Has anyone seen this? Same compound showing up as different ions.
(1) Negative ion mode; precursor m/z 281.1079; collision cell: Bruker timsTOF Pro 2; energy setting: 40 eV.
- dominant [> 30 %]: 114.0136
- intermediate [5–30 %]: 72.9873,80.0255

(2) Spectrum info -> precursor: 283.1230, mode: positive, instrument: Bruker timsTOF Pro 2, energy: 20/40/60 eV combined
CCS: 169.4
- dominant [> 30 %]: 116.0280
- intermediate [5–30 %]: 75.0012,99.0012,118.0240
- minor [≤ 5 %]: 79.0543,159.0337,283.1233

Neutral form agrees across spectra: 282.1152 from 281.1079 as [M-H]-, 282.1157 from 283.1230 as [M+H]+.
Question: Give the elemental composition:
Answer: C12H18N4O2S
Question: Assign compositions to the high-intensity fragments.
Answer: from the [M+H]+ precursor, 159.0337 C4H7N4OS+; 116.0280 C3H6N3S+; 99.0012 C3H3N2S+; 79.0543 C6H7+
Question: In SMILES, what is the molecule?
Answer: Cc1nnc(NC(=O)NC2CC3CC(CO)CC32)s1
Question: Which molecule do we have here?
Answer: rac-3-[(1R,5R,6S)-3-(hydroxymethyl)bicyclo[3.2.0]heptan-6-yl]-1-(5-methyl-1,3,4-thiadiazol-2-yl)urea
